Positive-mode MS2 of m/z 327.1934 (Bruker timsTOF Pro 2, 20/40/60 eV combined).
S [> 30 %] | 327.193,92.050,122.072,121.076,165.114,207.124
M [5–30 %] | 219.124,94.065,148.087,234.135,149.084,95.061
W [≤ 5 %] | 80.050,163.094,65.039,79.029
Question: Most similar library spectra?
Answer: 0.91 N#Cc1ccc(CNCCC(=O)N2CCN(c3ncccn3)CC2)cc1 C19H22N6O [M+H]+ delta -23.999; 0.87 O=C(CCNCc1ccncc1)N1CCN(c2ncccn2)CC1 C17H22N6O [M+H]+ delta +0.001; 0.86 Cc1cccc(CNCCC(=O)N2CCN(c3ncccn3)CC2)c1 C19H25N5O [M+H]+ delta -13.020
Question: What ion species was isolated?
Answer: [M+H]+
Question: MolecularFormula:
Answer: C17H22N6O
Question: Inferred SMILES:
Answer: O=C(CCNCc1cccnc1)N1CCN(c2ncccn2)CC1
